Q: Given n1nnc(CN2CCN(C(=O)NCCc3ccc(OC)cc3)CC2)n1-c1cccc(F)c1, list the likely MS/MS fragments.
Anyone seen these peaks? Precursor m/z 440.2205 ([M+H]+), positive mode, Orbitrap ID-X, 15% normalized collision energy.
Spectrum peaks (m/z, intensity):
strong (>30%): 99.0913 263.1415 276.1708
